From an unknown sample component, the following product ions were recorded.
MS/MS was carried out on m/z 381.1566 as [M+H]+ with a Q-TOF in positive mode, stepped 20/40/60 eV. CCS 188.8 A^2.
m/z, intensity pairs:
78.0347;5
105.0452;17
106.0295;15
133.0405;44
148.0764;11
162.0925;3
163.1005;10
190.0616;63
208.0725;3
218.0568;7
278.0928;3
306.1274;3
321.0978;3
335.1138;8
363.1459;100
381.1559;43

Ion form [M+H]+; neutral M computed as 381.1566 - 1.0073 = 380.1493.
Formula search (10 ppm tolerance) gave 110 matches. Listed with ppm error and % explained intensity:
C13H20N10O2S +0.5 ppm, 99%
C18H25N2O5P -2.1 ppm, 100%
C20H20N4O4 +2.3 ppm, 100%
C19H25ClN2O4 -2.5 ppm, 99%
C18H22F2N4OS +2.9 ppm, 100%
Tied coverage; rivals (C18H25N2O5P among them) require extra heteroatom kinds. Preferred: C20H20N4O4, +2.3 ppm, RDBE 13.
Breaking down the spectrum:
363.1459 C20H19N4O3+, loss of water (H2O)
335.1138 C18H15N4O3+, loss of C2H6O
218.0568 C10H8N3O3+, loss of C10H13NO
190.0616 C9H8N3O2+, loss of C11H13NO2
148.0764 C9H10NO+, loss of C11H11N3O3
106.0295 C6H4NO+, loss of C14H17N3O3
78.0347 C5H4N+, loss of C15H17N3O4
Annotation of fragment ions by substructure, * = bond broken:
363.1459 *c1cccc2c1N(C(=O)c1ccc3c(=O)n(C)c(=O)n(C)c3n1)CCC2C
218.0568 *C(=O)c1ccc2c(=O)n(C)c(=O)n(C)c2n1
190.0616 *c1ccc2c(=O)n(C)c(=O)n(C)c2n1
148.0764 *C1CCN(*)c2c(O)cccc21
Taken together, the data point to c1(=O)n(C)c(=O)c2ccc(C(=O)N3CCC(C)c4cccc(O)c43)nc2n1C (C20H20N4O4).
